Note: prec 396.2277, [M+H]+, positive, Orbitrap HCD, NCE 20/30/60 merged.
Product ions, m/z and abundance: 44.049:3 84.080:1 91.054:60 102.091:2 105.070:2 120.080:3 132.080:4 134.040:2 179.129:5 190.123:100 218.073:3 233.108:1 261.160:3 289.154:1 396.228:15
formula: C23H29N3O3
smiles: CC(NC(=O)C(c1ccccc1)N1CCC(O)CC1)C(=O)NCc1ccccc1
